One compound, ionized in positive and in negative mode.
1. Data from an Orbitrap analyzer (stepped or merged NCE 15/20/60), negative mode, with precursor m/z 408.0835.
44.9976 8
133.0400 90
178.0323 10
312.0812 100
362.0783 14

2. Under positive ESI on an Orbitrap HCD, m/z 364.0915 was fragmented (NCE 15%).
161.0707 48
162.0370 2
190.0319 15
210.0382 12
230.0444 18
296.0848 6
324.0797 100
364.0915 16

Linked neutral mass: 363.0853 from 408.0835 as [M+HCOO]-; 363.0842 from 364.0915 as [M+H]+
- Molecular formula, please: C17H15F2N3O2S
- Fragment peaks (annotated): from the [M+H]+ precursor, 324.0797 C17H14N3O2S+, 230.0444 C10H10F2NOS+, 210.0382 C10H9FNOS+, 190.0319 C10H8NOS+, 161.0707 C9H9N2O+
- Structure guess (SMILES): C(Cn1cc(-c2ccoc2)cn1)NC(=O)c1ccccc1SC(F)F
